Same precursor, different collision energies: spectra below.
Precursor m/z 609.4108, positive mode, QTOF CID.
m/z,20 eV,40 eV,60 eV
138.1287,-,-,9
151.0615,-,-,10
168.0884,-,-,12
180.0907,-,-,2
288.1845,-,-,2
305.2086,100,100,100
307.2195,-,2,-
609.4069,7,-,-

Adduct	[2M+H]+
Fragments	305.2086 C15H25N6O+, 168.0884 C6H10N5O+, 151.0615 C6H7N4O+
Formula	C15H24N6O
Smiles	CC1CC2(CCNCC2)CN1C(=O)c1nc2n(n1)CCCN2
Name	3-methyl-2-{4H,5H,6H,7H-[1,2,4]triazolo[1,5-a]pyrimidine-2-carbonyl}-2,8-diazaspiro[4.5]decane
